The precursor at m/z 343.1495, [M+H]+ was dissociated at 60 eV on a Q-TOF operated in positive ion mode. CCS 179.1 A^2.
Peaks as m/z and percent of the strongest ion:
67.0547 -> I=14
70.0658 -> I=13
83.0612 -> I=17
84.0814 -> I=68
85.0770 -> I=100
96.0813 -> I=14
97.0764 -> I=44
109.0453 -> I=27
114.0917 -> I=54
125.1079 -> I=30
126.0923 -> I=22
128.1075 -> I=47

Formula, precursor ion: C16H24FN2O3S+
Top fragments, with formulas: 128.1075 C7H14NO+; 114.0917 C6H12NO+; 97.0764 C5H9N2+; 85.0770 C4H9N2+; 84.0814 C5H10N+
How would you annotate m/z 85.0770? C4H9N2+
Empirical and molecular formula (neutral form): C16H23FN2O3S
Number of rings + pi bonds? 6
Which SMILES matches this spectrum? Cc1ccc(S(=O)(=O)N2CCN(C3CCOCC3)CC2)cc1F
Molecule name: 1-(3-fluoro-4-methylbenzenesulfonyl)-4-(oxan-4-yl)piperazine
